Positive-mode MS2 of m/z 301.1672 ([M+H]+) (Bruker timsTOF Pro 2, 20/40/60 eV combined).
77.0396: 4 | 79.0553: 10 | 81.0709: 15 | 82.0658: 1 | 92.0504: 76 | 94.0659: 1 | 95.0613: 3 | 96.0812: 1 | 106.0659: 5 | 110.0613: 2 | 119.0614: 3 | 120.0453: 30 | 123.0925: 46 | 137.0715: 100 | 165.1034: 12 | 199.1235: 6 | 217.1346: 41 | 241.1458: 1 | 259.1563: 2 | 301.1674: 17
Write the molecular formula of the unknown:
C16H20N4O2
Annotated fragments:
217.1346 C13H17N2O+, 137.0715 C7H9N2O+, 123.0925 C7H11N2+, 120.0453 C7H6NO+, 92.0504 C6H6N+
Key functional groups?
amide, pyridine
Name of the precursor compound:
6-methyl-N-[1-(5-methyl-1,2,4-oxadiazol-3-yl)cyclohexyl]pyridine-2-carboxamide
Elucidated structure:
Cc1cccc(C(=O)NC2(c3noc(C)n3)CCCCC2)n1
